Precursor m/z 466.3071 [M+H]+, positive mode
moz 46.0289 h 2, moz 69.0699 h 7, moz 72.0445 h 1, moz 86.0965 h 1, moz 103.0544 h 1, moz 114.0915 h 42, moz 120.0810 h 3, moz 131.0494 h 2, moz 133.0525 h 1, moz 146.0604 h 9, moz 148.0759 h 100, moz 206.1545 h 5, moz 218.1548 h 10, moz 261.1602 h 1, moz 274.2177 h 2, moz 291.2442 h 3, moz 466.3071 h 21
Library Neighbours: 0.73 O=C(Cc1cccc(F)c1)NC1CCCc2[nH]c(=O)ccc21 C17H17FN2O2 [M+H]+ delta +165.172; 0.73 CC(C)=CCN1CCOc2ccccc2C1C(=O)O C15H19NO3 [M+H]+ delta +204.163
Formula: C28H39N3O3
Diagnostic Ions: 120.0810 = phenylalanine immonium
Name: JDTic
Smiles: c12ccc(O)cc1CNC(C(=O)NC(CN1CCC(C)(c3cccc(O)c3)C(C)C1)C(C)C)C2
Instrument: Orbitrap ID-X
Collision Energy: stepped or merged NCE 20/45/60
